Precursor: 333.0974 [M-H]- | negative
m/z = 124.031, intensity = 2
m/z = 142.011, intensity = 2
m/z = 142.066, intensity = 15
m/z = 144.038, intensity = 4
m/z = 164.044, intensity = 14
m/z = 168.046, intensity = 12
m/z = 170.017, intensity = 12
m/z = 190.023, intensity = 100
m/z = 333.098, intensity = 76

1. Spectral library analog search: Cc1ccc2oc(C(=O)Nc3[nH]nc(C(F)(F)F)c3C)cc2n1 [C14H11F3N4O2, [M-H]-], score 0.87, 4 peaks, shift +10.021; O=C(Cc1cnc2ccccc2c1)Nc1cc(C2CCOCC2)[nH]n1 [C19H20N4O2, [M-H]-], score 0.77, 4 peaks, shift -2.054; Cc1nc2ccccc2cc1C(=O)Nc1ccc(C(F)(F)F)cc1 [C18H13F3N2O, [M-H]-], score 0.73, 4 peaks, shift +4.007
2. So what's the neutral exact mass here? 334.1041
3. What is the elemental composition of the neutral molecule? C16H13F3N4O
4. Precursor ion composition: C16H12F3N4O-
5. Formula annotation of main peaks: 190.023 C6H3F3N3O-; 164.044 C5H5F3N3-; 142.066 C10H8N-
6. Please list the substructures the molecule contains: amide; benzene ring; pyridine; pyrazole; trifluoromethyl
7. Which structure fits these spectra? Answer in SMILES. Cc1c(C(F)(F)F)n[nH]c1NC(=O)Cc1cnc2ccccc2c1
8. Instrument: Bruker timsTOF Pro 2
9. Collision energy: stepped 20/40/60 eV
10. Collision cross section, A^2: 176.6
